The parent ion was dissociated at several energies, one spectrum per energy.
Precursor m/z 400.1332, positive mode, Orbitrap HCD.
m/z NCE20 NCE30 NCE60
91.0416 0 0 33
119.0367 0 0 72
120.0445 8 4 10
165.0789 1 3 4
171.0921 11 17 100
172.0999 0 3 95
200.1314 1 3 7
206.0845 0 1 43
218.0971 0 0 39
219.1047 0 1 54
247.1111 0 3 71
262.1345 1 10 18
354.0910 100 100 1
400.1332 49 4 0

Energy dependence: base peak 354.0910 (C18H16N3O3S+) at low CE -> 171.0921 (C11H11N2+) at high CE.
adduct	[M+H]+
fragments	354.0910 C18H16N3O3S+; 172.0999 C11H12N2+; 171.0921 C11H11N2+; 120.0445 C7H6NO+; 119.0367 C7H5NO+; 91.0416 C6H5N+
formula	C20H21N3O4S
smiles	CCOC(=O)c1cccc(NS(=O)(=O)c2cc(-c3cc(C)[nH]n3)ccc2C)c1
name	ETHYL 3-[2-METHYL-5-(3-METHYL-1H-PYRAZOL-5-YL)BENZENESULFONAMIDO]BENZOATE
